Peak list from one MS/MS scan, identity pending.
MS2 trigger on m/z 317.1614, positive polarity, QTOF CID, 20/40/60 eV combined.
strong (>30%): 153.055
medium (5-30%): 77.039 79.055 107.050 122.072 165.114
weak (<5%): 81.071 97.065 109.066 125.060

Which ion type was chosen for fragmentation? [M+H]+
Which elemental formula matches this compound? C16H20N4O3
Identify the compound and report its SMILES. Cc1cc(C(C)N2CCN(c3cnccn3)CC2)oc1C(=O)O
Assigned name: 3-methyl-5-{1-[4-(pyrazin-2-yl)piperazin-1-yl]ethyl}furan-2-carboxylic acid
